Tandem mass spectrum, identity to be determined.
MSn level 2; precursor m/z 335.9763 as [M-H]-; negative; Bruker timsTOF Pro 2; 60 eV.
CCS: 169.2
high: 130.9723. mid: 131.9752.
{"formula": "C11H12ClNO5S2", "smiles": "Cc1csc(C(=O)N2CCS(=O)(=O)CC2C(=O)O)c1Cl", "name": "4-(3-chloro-4-methylthiophene-2-carbonyl)-1,1-dioxo-1lambda6-thiomorpholine-3-carboxylic acid"}
